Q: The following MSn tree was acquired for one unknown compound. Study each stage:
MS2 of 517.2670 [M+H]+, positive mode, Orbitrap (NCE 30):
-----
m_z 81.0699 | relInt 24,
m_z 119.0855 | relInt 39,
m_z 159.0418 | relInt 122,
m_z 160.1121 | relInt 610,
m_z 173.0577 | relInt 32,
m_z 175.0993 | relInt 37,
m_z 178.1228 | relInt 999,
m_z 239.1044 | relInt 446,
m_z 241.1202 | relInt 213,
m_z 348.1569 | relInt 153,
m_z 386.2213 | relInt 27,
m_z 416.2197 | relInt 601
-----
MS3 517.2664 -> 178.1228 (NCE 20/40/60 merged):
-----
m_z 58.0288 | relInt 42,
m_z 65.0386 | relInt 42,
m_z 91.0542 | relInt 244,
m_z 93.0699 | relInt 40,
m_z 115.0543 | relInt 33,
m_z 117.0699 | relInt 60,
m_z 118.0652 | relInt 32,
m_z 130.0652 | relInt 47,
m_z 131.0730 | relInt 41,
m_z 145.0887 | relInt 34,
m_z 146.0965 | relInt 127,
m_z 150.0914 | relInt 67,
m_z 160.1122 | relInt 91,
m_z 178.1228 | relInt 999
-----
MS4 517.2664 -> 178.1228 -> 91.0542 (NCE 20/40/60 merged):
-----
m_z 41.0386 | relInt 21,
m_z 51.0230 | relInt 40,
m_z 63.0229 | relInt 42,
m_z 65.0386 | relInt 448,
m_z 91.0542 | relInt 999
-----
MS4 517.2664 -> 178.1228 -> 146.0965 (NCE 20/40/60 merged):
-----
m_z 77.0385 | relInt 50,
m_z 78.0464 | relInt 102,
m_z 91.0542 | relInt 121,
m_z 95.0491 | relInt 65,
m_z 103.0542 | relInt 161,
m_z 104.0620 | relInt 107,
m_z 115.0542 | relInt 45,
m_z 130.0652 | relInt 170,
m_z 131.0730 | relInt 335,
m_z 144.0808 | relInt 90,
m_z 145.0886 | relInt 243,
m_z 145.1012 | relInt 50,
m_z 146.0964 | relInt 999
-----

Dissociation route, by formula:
C29H36F3N2O3+ -(C18H20F3NO2)-> C11H16NO+ -(CH4O)-> C10H12N+
formula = C29H35F3N2O3
class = Benzene and substituted derivatives / Trifluoromethylbenzenes
smiles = CC(=NOCc1ccc(C2CCCCC2)c(C(F)(F)F)c1)c1ccc(CN2CC(C(=O)O)C2)c(CC)c1
name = Siponimod
